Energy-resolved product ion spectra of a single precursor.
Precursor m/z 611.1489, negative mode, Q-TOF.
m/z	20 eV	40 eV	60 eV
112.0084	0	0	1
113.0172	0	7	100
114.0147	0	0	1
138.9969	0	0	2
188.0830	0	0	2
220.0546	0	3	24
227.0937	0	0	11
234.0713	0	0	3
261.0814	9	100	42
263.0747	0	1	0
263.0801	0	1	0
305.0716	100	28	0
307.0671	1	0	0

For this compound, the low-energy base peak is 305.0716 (C13H13N4O3S-) and the high-energy base peak is 113.0172 (C4H5N2S-).
- Precursor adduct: [2M-H]-
- Write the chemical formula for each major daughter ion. 305.0716 C13H13N4O3S-; 261.0814 C12H13N4OS-; 113.0172 C4H5N2S-
- State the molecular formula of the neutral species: C13H14N4O3S
- 2D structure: O=C(O)c1csc(CNC(=O)c2cnn3c2CCCC3)n1
